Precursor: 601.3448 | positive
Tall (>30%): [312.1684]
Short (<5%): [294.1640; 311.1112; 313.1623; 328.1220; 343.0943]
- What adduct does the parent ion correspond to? [2M+Na]+
- Which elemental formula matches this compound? C16H23N3O2
- Instrument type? Bruker timsTOF Pro 2
- Collision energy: stepped 20/40/60 eV
- CCS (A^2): 241.4
